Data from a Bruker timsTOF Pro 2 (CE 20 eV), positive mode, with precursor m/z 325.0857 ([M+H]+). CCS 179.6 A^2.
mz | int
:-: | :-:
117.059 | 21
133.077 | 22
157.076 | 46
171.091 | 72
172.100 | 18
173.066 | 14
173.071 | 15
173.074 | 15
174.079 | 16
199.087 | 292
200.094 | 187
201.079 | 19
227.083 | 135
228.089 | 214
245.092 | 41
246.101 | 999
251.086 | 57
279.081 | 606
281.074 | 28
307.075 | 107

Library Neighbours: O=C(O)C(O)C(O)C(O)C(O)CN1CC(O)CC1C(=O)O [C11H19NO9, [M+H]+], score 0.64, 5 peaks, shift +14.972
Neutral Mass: 324.0780
Formula: C14H16N2O5S
Groups: carboxylic acid; amide; aniline nitrogen; sulfonamide; benzene ring
Smiles: C1Cc2c(NC(=O)C3CC3C(=O)O)cccc2N1S(C)(=O)=O
Name: 2-[(1-methanesulfonyl-2,3-dihydro-1H-indol-4-yl)carbamoyl]cyclopropane-1-carboxylic acid
